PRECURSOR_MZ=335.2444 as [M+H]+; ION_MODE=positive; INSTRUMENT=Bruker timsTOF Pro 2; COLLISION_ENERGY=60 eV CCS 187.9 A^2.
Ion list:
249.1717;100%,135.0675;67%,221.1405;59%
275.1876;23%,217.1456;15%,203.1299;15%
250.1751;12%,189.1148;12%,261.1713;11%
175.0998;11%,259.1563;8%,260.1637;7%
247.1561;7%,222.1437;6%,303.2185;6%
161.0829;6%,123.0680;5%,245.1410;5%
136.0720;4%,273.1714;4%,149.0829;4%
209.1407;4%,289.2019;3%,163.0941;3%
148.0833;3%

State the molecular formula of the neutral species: C18H30N4O2. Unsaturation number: 6. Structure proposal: N1(c2cc(N3CCC(C)(O)CC3)ncn2)CCC(OC)C(C)(C)C1.
